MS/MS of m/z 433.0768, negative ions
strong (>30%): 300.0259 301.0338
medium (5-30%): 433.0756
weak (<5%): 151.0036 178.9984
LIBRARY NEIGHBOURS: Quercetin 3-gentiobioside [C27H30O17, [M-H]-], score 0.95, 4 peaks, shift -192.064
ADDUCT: [M-H]-
FORMULA: C20H18O11
FRAGMENTS: 301.0338 C15H9O7-, 300.0259 C15H8O7-
DIAGNOSTIC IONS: 151.0036 = flavonoid A-ring RDA ion (1,3A-)
CLASS: Flavonoid glycosides
NAME: Avicularin
SMILES: O=c1c(OC2OC(CO)C(O)C2O)c(-c2ccc(O)c(O)c2)oc2cc(O)cc(O)c12
REPORTED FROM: Psidium guajava, Polygonum aviculare, Malus pumila, among others
INSTRUMENT: Orbitrap ID-X
COLLISION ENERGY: NCE 30
